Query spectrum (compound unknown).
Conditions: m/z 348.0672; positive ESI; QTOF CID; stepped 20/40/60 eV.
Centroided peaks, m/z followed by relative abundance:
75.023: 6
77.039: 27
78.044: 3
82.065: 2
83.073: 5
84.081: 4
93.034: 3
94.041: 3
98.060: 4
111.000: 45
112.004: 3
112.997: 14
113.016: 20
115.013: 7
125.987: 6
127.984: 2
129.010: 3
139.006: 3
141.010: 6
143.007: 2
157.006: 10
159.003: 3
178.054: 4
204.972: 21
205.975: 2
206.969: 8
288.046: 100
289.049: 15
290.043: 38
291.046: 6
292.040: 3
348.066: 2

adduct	[M+H]+
formula	C14H18ClNO5S
smiles	COC(=O)C1CCCCN1S(=O)(=O)c1cc(Cl)ccc1OC
name	methyl 1-(5-chloro-2-methoxybenzenesulfonyl)piperidine-2-carboxylate
